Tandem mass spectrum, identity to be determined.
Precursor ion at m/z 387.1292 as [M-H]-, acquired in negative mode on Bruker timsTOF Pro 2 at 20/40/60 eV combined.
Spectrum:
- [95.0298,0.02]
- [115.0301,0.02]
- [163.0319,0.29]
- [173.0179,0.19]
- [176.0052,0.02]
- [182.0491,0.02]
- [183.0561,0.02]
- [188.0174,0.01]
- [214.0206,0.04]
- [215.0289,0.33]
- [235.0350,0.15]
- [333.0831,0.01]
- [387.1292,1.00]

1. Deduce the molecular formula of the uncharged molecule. C19H21FN4O2S
2. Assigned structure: O=C(Cc1csc(NC(=O)c2ccccc2F)n1)NCCN1CC=CCC1
